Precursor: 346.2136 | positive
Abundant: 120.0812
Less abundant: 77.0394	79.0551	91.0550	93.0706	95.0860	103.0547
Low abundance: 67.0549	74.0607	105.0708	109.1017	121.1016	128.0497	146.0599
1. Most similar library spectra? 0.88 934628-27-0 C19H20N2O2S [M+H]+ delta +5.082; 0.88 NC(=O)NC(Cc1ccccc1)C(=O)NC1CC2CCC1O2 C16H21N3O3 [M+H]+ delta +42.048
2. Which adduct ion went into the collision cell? [M+H]+
3. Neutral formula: C19H27N3O3
4. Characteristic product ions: 120.0812 = phenylalanine immonium; 91.0550 = benzyl/tropylium; 77.0394 = phenyl
5. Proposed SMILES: NC(=O)NC(Cc1ccccc1)C(=O)NC1CCOC2(CCCC2)C1
6. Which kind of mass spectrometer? Bruker timsTOF Pro 2
7. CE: 60 eV
